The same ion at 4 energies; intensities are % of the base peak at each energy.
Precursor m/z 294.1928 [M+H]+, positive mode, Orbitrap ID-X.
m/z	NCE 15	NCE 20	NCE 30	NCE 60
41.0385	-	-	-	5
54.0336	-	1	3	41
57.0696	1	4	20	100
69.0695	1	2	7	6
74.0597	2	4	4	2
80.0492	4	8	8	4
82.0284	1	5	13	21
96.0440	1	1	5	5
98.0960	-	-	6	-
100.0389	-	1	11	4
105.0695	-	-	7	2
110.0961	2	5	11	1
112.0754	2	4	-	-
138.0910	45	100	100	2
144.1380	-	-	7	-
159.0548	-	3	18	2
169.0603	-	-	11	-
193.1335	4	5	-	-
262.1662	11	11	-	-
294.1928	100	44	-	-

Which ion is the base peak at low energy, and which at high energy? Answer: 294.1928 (C14H24N5O2+) and 57.0696 (C4H9+), respectively.
1. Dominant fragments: 262.1662 C13H20N5O+; 138.0910 C8H12NO+; 110.0961 C7H12N+; 82.0284 C4H4NO+; 57.0696 C4H9+; 54.0336 C3H4N+
2. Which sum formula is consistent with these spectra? C14H23N5O2
3. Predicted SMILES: c1(C(C)(C)C)nc(Cn2cc(CC(N)COC)nn2)co1
